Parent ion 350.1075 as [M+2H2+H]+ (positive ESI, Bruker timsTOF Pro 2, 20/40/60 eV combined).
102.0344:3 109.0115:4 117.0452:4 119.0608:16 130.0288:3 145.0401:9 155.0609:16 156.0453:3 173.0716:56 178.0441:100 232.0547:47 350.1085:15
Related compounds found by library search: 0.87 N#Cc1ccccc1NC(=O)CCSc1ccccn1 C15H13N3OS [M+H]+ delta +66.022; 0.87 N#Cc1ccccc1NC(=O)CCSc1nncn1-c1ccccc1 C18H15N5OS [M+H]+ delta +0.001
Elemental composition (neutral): C17H16ClN3OS
Give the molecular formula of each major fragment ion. 232.0547 C11H10N3OS+; 178.0441 C8H8N3S+; 119.0608 C7H7N2+
Any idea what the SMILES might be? Clc1ccc(-c2nnc(CN3CCCC3c3ccsc3)o2)cc1
